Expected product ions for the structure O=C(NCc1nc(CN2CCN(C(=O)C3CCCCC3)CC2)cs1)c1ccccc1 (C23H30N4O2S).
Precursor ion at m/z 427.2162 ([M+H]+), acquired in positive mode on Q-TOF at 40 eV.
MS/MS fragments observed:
[77.039, 0.027 | 83.086, 0.278 | 84.069, 0.056 | 85.076, 0.039 | 98.006, 0.076 | 105.034, 0.771 | 127.033, 0.035 | 134.061, 0.227 | 154.124, 0.065 | 180.139, 0.030 | 196.092, 0.044 | 231.059, 1.000 | 233.055, 0.056 | 315.127, 0.040 | 317.144, 0.666 | 319.142, 0.047]
